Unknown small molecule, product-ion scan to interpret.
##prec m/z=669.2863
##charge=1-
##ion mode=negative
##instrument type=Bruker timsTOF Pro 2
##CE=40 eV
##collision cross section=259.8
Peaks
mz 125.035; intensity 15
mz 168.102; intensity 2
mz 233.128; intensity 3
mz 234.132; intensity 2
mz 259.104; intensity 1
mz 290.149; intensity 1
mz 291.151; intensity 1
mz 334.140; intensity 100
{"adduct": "[2M-H]-", "formula": "C16H21N3O5", "rdbe": "8", "groups": "carboxylic acid, amide, pyrrolidine, pyrimidine", "smiles": "Cn1c(=O)ccn(CC(=O)N2C(C(=O)O)CC3CCCCC32)c1=O"}
